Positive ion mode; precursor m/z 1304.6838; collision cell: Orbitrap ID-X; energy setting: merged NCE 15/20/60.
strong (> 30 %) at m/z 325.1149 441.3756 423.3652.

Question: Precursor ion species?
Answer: [M+NH4]+
Question: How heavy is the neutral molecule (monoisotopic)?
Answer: 1286.6507
Question: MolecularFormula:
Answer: C60H102O29
Question: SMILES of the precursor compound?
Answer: CC(CCC(OC1OC(COC2OC(CO)C(O)C(O)C2O)C(O)C(O)C1OC1OC(CO)C(O)C(O)C1O)C(C)(C)O)C1CCC2(C)C3CC=C4C(CCC(OC5OC(CO)C(OC6OC(CO)C(O)C(O)C6O)C(O)C5O)C4(C)C)C3(C)C(O)CC12C
Question: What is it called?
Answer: Isomogroside V
